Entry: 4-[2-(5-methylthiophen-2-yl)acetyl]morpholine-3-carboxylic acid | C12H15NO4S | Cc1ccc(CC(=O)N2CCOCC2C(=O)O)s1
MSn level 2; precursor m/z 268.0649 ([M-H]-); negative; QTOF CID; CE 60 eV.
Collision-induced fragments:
ABUNDANT (>30%)	109.0113 [C6H5S-]; 130.0502 [C5H8NO3-]
LESS ABUNDANT (5-30%)	137.0010; 137.0083
